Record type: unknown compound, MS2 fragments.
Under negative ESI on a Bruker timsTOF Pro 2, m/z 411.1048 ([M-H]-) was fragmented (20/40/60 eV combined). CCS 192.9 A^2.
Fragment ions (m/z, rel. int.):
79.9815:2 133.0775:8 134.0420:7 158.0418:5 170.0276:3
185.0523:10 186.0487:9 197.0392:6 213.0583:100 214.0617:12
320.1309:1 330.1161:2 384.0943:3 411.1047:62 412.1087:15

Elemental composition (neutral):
C19H17FN6O2S
Any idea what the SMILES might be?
Cc1cc(CNc2ccc3nnc(-c4ccc(F)cc4)n3n2)ccc1S(N)(=O)=O
